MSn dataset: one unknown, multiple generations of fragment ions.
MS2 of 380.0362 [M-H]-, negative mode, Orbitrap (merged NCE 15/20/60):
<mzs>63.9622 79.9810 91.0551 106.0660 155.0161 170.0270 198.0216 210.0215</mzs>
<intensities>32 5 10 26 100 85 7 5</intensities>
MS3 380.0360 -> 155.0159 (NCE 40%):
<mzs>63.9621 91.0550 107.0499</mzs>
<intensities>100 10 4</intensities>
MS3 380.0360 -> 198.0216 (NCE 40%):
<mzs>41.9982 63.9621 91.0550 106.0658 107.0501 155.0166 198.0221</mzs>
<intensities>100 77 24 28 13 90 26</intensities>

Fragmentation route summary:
C17H15ClNO5S- -(C9H7ClO2)-> C8H8NO3S-
1. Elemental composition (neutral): C17H16ClNO5S
2. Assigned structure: Cc1ccc(S(=O)(=O)NCC(=O)OCC(=O)c2ccccc2Cl)cc1
